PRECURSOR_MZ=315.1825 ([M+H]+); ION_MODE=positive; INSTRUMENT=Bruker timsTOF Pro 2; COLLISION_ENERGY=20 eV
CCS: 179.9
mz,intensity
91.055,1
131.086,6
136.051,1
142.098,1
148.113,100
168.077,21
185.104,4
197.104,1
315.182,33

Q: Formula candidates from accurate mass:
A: C9H24ClFN8O (+2.1 ppm), C17H22N4O2 (+3.0 ppm), C22H22N2 (-9.8 ppm); 28 CHNOPSFCl formulas within 10 ppm
Q: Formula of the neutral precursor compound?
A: C17H22N4O2
Q: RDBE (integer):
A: 9
Q: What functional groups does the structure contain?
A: methoxy, urea, benzene ring, pyrazole
Q: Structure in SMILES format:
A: COCCn1cc(NC(=O)NCC2(c3ccccc3)CC2)cn1
Q: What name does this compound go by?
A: 1-[1-(2-methoxyethyl)-1H-pyrazol-4-yl]-3-[(1-phenylcyclopropyl)methyl]urea
